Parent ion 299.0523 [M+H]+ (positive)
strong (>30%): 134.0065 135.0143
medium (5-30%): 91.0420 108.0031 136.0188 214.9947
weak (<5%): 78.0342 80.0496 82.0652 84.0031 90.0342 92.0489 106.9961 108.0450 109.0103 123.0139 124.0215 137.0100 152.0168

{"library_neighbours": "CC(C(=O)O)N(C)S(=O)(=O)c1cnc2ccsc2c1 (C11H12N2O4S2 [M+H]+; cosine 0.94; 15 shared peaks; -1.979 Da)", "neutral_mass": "298.0446", "formula": "C12H14N2O3S2", "smiles": "O=S(=O)(NC1CCCC1O)c1cnc2ccsc2c1", "instrument": "Bruker timsTOF Pro 2", "collision_energy": "60 eV", "ccs": "165.7"}
